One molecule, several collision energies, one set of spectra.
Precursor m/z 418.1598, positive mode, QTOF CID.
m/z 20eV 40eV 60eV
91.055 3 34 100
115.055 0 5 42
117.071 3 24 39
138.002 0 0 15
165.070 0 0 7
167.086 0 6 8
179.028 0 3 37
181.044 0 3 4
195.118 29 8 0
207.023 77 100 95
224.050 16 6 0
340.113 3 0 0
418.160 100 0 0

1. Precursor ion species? [M+H]+
2. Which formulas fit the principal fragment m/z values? 195.118 C15H15+; 179.028 C8H7N2OS+; 117.071 C9H9+; 115.055 C9H7+
3. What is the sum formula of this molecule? C24H23N3O2S
4. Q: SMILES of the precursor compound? Cc1c(C(=O)NCC(C)(c2ccccc2)c2ccccc2)sc2ncn(C)c(=O)c12
